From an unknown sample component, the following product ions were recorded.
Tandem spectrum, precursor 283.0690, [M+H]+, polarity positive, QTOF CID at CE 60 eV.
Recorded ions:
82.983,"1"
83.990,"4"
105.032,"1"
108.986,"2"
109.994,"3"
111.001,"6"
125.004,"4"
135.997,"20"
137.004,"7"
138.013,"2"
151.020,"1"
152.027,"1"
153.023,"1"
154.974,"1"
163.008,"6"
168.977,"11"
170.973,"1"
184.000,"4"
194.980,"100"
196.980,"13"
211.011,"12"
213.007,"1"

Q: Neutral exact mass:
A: 282.0609
Q: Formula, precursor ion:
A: C11H15N4OS2+
Q: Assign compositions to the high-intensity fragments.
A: 211.011 C7H7N4S2+; 194.980 C6H3N4S2+; 184.000 C6H6N3S2+; 163.008 C6H3N4S+; 135.997 C5H2N3S+
Q: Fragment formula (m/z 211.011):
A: C7H7N4S2+
Q: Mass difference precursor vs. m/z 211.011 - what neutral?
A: C4H8O
Q: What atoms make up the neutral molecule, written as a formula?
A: C11H14N4OS2
Q: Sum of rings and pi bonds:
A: 7
Q: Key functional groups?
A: alcohol; aniline nitrogen; thioether; thiazole; pyrimidine
Q: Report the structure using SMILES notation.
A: CCC1(O)CN(c2ncnc3nc(SC)sc23)C1
